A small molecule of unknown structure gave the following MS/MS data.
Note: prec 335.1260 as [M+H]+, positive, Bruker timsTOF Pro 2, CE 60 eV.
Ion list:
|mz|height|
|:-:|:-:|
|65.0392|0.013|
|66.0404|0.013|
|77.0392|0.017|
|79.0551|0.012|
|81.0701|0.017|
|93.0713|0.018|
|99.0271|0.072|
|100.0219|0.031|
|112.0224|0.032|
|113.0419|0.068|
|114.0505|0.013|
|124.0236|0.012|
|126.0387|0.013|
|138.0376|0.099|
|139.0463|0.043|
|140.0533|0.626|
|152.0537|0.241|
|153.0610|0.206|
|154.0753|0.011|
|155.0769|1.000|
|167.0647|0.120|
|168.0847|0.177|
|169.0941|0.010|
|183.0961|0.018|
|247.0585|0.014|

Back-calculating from [M+H]+, 335.1260 - 1.0073 yields a neutral mass of 334.1187 Da.
77 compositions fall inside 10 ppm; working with C14H23FN2O2S2 (+0.7 ppm; RDBE 4).
Formulas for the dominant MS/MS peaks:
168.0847 C9H14NS+, loss of C5H10FNO2S
153.0610 C8H11NS+, loss of C6H13FNO2S
152.0537 C5H11FNOS+, loss of C9H13NOS
140.0533 C7H10NS+, loss of C7H14FNO2S
139.0463 C4H10FNOS+, loss of C10H14NOS
138.0376 C7H8NS+, loss of C7H16FNO2S
112.0224 C2H7FNOS+, loss of C12H17NOS
This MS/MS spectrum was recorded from C1(F)(CS(=O)(=O)NCCc2nc(C(C)(C)C)cs2)CCC1, which has the formula C14H23FN2O2S2.
